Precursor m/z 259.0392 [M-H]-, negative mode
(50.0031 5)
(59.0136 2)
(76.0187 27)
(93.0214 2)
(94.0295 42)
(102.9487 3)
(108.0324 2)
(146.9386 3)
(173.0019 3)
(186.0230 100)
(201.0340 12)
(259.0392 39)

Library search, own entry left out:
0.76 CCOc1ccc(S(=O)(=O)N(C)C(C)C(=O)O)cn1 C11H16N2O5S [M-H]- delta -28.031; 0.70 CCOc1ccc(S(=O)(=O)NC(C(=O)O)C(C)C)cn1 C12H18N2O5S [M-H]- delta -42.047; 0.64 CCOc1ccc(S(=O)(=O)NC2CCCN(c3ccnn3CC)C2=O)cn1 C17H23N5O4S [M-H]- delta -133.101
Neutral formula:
C9H12N2O5S
Are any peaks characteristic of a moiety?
59.0136 = acetate or sugar cross-ring ion
Enter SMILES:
CCOc1ccc(S(=O)(=O)NCC(=O)O)cn1
Which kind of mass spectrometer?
Orbitrap ID-X
CE:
NCE 20/30/60 merged
